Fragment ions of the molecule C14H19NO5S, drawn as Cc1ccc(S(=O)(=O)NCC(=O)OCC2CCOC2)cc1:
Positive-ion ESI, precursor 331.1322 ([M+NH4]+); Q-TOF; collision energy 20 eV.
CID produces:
major at m/z 85.065 [C5H9O+]	184.043 [C8H10NO2S+]	230.048 [C9H12NO4S+]	314.106 [C14H20NO5S+].
moderate at m/z 155.017 [C7H7O2S+]	202.054 [C8H12NO3S+].
minor at m/z 212.036	214.054 [C9H12NO3S+]	242.046	242.051 [C10H12NO4S+]	248.069	286.115.
